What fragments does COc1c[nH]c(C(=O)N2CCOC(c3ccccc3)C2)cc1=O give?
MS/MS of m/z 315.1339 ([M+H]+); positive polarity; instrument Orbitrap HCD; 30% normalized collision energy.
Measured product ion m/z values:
Big peaks (over 30%) | 195.0762 [C9H11N2O3+] 170.0445 146.0961 [C10H12N+] 142.0496
Mid-size peaks (5 to 30%) | 129.0696 [C10H9+] 315.1338 [C17H19N2O4+] 244.0966 297.1233 [C17H17N2O3+]
